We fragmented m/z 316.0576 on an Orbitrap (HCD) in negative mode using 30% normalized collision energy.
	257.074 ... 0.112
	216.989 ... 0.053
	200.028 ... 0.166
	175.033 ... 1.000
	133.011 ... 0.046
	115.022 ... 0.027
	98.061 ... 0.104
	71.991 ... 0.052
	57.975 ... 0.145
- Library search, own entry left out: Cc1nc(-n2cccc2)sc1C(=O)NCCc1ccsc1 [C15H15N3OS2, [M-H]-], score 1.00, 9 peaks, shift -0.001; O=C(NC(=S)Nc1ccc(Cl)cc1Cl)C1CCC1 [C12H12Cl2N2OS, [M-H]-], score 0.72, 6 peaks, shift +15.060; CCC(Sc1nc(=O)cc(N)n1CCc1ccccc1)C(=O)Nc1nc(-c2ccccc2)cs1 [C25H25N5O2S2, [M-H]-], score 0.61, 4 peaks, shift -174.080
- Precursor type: [M-H]-
- Elemental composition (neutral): C15H15N3OS2
- Assign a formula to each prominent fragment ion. 216.989 C10H5N2S2-, 175.033 C9H7N2S-, 98.061 C5H8NO-, 71.991 C2H2NS-, 57.975 CNS-
- Elucidated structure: O=C(NC(=S)Nc1nc(-c2ccccc2)cs1)C1CCC1
